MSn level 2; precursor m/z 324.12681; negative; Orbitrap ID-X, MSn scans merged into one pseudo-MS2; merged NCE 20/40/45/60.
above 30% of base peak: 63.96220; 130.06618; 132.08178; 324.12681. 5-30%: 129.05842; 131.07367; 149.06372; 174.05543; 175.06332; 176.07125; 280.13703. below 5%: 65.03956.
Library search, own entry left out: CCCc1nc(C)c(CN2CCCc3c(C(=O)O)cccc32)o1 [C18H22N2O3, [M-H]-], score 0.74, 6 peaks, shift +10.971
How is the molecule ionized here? [M-H]-
Possible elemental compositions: C16H23NO4S (-2.1 ppm), C9H20FN7O3S (+2.6 ppm), C16H20FNO5 (+4.7 ppm); 18 CHNOPSFCl formulas within 5 ppm
What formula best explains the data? C16H23NO4S
Note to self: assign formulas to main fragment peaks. 280.13703 C15H22NO2S-; 175.06332 C10H9NO2-; 174.05543 C10H8NO2-; 149.06372 C6H13O2S-; 132.08178 C9H10N-; 131.07367 C9H9N-; 130.06618 C9H8N-; 63.96220 O2S-
Best-matching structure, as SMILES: CC(C)(C)CCS(=O)(=O)Nc1ccc(C2CC2C(=O)O)cc1
